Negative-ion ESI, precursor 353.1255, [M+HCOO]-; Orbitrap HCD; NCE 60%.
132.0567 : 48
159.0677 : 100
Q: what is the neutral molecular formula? C17H16N4O2. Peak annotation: 159.0677 C8H7N4-, 132.0567 C7H6N3-. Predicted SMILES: c1nc(NCC(O)c2ccc3c(c2)CCO3)c2cccnc2n1.
